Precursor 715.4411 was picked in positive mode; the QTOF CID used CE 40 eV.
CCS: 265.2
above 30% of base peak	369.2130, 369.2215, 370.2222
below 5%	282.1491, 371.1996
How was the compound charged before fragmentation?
[2M+Na]+
State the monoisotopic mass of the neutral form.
346.2256
Neutral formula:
C20H30N2O3
Hydrogen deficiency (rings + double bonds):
7
What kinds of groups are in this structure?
amide, methoxy, tertiary amine, benzene ring, morpholine
Compound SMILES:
C1(C(=O)NCC(C)(C)c2ccc(OC)cc2)(N2CCOCC2)CCC1
